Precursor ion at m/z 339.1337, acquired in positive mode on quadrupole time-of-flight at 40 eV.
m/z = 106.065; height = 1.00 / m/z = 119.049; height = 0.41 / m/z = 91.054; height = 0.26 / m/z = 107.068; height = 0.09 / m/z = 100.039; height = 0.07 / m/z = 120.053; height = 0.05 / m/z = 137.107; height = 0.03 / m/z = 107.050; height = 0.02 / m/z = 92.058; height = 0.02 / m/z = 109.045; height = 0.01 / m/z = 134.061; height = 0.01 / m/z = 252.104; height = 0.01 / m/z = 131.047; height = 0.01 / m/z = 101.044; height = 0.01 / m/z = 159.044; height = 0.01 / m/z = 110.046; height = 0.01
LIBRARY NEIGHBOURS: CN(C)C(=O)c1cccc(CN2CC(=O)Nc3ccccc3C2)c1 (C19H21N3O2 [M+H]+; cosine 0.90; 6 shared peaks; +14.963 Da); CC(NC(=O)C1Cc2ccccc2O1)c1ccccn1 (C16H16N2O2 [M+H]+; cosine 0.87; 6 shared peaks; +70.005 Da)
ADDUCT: [M+H]+
FORMULA: C19H18N2O4
FRAGMENTS: 119.049 C8H7O+; 106.065 C7H8N+; 100.039 C4H6NO2+; 91.054 C7H7+
GROUPS: amide, carbamate, benzene ring
SMILES: O1CCN(Cc2ccc(NC(=O)C3Cc4ccccc4O3)cc2)C1=O
